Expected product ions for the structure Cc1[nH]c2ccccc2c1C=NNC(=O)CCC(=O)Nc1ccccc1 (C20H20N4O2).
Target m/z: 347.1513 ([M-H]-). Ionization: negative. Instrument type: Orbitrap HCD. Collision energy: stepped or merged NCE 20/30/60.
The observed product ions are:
strong (>30%): 155.061 [C10H7N2-] 172.087 [C10H10N3-] 347.150 [C20H19N4O2-]
medium (5-30%): 98.024 [C4H4NO2-] 92.050 [C6H6N-] 254.093 [C14H12N3O2-] 174.055 [C10H8NO2-] 157.076 [C10H9N2-] 41.998 [CNO-] 146.060 [C9H8NO-] 154.053 [C10H6N2-] 130.065 [C9H8N-]
weak (<5%): 156.068 [C10H8N2-] 131.061
